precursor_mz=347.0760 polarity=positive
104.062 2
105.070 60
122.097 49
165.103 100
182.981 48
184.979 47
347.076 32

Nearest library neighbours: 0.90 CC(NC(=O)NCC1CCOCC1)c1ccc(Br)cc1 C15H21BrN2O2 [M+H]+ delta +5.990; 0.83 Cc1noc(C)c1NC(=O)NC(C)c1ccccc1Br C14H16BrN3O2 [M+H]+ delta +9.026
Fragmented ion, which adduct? [M+H]+
What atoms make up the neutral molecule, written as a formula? C17H19BrN2O
Determine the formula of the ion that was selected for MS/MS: C17H20BrN2O+
Functional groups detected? urea, benzene ring, aryl bromide
Elucidated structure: c1(Br)ccc(C(C)NC(=O)NCCc2ccccc2)cc1
Which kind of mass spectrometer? Bruker timsTOF Pro 2
Collision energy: 20 eV
CCS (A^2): 171.8
